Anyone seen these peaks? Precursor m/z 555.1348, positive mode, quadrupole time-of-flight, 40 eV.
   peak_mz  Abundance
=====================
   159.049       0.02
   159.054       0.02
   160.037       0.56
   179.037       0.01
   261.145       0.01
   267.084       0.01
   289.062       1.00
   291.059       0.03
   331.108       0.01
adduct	[2M+Na]+
neutral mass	266.0725
formula	C12H14N2O3S
smiles	S1CCC(NC(=O)c2cccc(C)n2)(C(=O)O)C1
name	3-(6-methylpyridine-2-amido)thiolane-3-carboxylic acid
